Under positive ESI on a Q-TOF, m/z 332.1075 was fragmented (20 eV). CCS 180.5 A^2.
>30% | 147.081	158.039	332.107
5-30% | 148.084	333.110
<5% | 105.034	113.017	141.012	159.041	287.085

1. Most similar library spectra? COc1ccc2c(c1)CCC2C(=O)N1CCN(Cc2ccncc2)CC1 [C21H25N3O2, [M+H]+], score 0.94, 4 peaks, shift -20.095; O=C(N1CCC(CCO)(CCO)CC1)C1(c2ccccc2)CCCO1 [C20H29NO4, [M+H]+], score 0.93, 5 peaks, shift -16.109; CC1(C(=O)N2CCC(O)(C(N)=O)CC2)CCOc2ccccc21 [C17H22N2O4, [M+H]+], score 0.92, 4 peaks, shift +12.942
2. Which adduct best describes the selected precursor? [M+H]+
3. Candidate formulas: C14H22NO4PS (-1.5 ppm), C16H17N3O3S (+3.5 ppm), C18H15F2NO3 (-5.4 ppm), C10H18N7O2PS (+6.6 ppm); 66 CHNOPSFCl formulas within 10 ppm
4. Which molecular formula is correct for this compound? C16H17N3O3S
5. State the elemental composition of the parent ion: C16H18N3O3S+
6. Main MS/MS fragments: 158.039 C5H8N3OS+, 147.081 C10H11O+, 105.034 C7H5O+
7. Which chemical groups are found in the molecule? amide; benzene ring; thiazole
8. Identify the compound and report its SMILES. NC(=O)Cc1csc(NC(=O)C2(c3ccccc3)CCCO2)n1
